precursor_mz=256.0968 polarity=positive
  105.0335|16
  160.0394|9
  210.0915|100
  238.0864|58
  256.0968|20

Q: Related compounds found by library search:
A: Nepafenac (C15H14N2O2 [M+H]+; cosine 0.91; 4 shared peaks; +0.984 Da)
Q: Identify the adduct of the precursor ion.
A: [M+H]+
Q: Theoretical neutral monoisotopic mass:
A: 255.0895
Q: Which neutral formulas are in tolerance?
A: C15H13NO3 (-0.1 ppm), C7H15ClFN5O2 (-1.2 ppm), C12H14FNO4 (-4.6 ppm); 12 CHNOPSFCl formulas within 5 ppm
Q: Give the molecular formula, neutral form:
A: C15H13NO3
Q: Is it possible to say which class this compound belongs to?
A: Benzophenones
Q: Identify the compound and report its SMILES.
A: Nc1c(CC(=O)O)cccc1C(=O)c1ccccc1
Q: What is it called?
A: Amfenac
Q: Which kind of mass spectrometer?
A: Orbitrap ID-X
Q: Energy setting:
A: NCE 20
